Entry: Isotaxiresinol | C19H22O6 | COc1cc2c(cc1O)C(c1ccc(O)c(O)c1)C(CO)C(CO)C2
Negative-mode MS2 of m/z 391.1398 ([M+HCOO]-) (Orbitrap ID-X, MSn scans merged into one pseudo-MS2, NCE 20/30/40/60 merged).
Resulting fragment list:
{99.0087, 100} {241.0497, 33}[C14H9O4-] {295.1532, 44} {345.1326, 61}[C19H21O6-]
